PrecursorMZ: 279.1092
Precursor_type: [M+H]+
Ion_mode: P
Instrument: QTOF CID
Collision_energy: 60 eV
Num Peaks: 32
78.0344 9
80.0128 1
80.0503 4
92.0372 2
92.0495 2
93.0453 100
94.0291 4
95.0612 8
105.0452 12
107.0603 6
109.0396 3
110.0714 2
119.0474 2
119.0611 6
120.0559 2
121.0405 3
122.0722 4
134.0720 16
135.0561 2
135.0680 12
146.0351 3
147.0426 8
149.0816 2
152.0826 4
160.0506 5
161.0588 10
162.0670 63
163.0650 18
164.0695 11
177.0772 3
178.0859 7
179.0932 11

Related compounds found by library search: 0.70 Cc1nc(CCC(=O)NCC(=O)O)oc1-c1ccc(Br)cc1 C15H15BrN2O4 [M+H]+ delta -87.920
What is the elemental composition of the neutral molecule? C12H14N4O4
Ring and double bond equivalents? 8
Substructure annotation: carboxylic acid, amide, pyridine, imidazole
Propose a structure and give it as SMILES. Cn1c(=O)n(C)c2nc(NC(=O)CCC(=O)O)ccc21
Compound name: 3-({1,3-dimethyl-2-oxo-1H,2H,3H-imidazo[4,5-b]pyridin-5-yl}carbamoyl)propanoic acid
